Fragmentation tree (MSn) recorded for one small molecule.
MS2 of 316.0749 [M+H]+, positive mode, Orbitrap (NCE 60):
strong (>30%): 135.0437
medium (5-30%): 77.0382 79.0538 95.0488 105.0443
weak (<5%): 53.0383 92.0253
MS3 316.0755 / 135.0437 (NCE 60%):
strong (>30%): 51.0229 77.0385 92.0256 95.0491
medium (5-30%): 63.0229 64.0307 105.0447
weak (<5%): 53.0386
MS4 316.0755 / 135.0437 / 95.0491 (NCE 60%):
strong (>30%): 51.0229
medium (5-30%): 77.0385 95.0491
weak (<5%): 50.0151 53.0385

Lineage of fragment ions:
C15H14N3O3S+, minus C7H7N3OS gives C8H7O2+, minus C2O gives C6H7O+
Top-ranked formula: C15H13N3O3S
Proposed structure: COc1ccccc1C(=O)Nc1nnc(Cc2cccs2)o1
